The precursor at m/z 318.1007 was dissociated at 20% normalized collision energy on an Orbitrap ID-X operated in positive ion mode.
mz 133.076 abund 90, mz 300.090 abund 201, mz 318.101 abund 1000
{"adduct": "[M+H]+", "candidate_formulas": "C13H19NO6S (+0.4 ppm), C16H16ClN3O2 (+1.0 ppm), C12H17FN3O4P (-2.0 ppm); 25 CHNOPSFCl formulas within 5 ppm", "formula": "C16H16ClN3O2", "neutral_losses": "H2O (water) to 300.090", "groups": "amide; methoxy; benzene ring; pyrimidine; aryl chloride", "smiles": "COc1ccc(NC(=O)c2cc(C)nc(C3CC3)n2)cc1Cl"}
